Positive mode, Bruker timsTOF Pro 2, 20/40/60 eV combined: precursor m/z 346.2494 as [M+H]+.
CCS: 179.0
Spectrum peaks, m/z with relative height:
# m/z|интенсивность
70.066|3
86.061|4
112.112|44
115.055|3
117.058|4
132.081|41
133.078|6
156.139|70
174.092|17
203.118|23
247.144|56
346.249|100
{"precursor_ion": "C20H32N3O2+", "formula": "C20H31N3O2", "groups": "amide, alcohol, tertiary amine, benzene ring, piperidine", "smiles": "c1ccc2c(c1NC(C)=O)CCN(CC(O)CN1CCC(C)CC1)C2"}
